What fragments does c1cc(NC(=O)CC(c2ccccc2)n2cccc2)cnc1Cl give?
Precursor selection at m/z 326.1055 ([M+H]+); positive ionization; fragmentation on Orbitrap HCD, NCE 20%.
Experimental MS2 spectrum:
MEDIUM, 5 to 30%	326.1050,155.0003,259.0639,129.0209
TALL, over 30%	217.0530,156.0805,105.0694,218.0368
